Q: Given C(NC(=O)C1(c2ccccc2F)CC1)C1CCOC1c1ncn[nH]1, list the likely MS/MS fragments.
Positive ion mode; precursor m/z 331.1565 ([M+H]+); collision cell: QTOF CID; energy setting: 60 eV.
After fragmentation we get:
big peaks (30-100%): 109.0456 / 115.0552 / 133.0458 / 135.0616. mid-size peaks (5-30%): 122.0719. small peaks (0-5%): 78.0340 / 83.0296 / 95.0612.
Collision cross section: 176.8
